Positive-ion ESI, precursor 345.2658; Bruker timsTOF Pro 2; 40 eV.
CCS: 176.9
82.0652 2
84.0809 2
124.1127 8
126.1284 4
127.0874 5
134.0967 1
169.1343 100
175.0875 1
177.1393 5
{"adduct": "[M+H]+", "formula": "C20H32N4O", "fragments": "177.1393 C11H17N2+, 169.1343 C9H17N2O+, 124.1127 C8H14N+", "smiles": "CCCN1CCC(CNC(=O)N2CCCN(c3ccccc3)CC2)C1"}
